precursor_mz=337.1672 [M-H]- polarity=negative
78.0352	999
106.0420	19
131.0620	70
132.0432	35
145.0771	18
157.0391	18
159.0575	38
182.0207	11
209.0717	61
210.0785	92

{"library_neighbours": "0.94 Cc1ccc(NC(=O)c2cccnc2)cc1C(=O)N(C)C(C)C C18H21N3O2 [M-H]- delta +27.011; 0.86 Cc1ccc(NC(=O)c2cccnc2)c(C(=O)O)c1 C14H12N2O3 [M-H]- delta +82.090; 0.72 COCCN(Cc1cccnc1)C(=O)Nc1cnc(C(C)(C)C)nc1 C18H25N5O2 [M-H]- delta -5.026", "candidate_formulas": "C19H22N4O2 (+0.6 ppm), C12H22N10S (-1.4 ppm), C14H28FN2O4P (-7.7 ppm); 37 CHNOPSFCl formulas within 10 ppm", "formula": "C19H22N4O2", "rdbe": "11", "groups": "amide, tertiary amine, benzene ring, pyridine, piperazine", "smiles": "CC(=O)N1CCN(Cc2cccc(NC(=O)c3ccncc3)c2)CC1", "instrument": "Bruker timsTOF Pro 2", "collision_energy": "60 eV", "ccs": "193.0"}
